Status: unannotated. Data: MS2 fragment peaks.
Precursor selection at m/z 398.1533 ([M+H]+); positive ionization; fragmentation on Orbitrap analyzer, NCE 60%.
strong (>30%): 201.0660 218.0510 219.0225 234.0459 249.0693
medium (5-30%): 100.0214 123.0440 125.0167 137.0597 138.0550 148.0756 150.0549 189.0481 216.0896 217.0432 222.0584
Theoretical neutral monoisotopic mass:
397.1460
Give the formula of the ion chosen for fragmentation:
C21H24N3O3S+
So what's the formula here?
C21H23N3O3S
Note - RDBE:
12
What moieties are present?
amide; methoxy; aniline nitrogen; benzene ring; thiazole
Tentative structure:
COc1ccc(OC)c(Nc2nc(CC(=O)Nc3cccc(C)c3C)cs2)c1
